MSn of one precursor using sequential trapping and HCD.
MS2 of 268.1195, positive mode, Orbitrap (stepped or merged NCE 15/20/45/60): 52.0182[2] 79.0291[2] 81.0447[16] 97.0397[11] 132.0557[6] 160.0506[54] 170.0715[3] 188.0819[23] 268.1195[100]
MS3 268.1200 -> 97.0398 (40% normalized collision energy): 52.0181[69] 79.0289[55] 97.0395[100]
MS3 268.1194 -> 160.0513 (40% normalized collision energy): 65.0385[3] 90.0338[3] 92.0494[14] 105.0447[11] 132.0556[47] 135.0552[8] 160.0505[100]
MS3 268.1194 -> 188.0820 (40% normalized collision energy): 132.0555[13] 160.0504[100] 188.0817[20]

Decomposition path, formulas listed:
C14H14N5O+ -(C6H8N2)-> C8H6N3O+
C14H14N5O+ -(C4H4N2)-> C10H10N3O+
1. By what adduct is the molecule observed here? [M+H]+
2. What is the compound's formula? C14H13N5O
3. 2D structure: CCn1c(NC(=O)c2cnccn2)nc2ccccc21
4. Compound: N-(1-ethyl-1H-1,3-benzodiazol-2-yl)pyrazine-2-carboxamide
